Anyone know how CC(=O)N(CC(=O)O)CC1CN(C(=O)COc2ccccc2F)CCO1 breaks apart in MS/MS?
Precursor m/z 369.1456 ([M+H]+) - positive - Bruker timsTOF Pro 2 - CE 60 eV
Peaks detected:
68.0497 37 C4H6N+
70.0657 12 C4H8N+
72.0445 12 C3H6NO+
77.0387 35 C6H5+
82.0652 24 C5H8N+
84.0446 19 C4H6NO+
84.0811 31 C5H10N+
85.0523 53 C4H7NO+
86.0361 15 C4H6O2+
86.0601 29 C4H8NO+
88.0395 12 C3H6NO2+
95.0294 45 C6H4F+
97.0449 83 C6H6F+
98.0595 19 C5H8NO+
99.0678 13 C5H9NO+
100.0754 21 C5H10NO+
112.0755 18 C6H10NO+
114.0552 30 C5H8NO2+
125.0401 100 C7H6FO+
127.0630 22 C6H9NO2+
